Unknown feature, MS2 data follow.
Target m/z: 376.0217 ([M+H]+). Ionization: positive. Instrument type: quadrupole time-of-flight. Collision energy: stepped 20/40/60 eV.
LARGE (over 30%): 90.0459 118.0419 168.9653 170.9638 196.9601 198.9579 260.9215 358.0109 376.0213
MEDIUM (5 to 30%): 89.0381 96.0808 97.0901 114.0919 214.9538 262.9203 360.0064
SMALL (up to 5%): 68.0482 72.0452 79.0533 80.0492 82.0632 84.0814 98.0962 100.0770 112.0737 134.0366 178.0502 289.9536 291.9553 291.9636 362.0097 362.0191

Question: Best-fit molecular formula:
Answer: C14H18BrNO4S
Question: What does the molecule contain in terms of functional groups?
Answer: alcohol; sulfonamide; benzene ring; pyrrolidine; aryl bromide
Question: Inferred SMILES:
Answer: CC1CN(S(=O)(=O)c2cc(Br)cc3c2OCC3)CC1CO
